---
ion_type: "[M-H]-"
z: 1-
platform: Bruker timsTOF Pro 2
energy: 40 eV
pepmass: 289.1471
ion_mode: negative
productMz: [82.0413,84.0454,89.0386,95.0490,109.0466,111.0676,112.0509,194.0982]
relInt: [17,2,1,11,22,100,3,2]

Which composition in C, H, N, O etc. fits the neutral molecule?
C15H19FN4O
Tentative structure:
Cc1nc(CNC(=O)CC(C)Cc2cccc(F)c2)n[nH]1
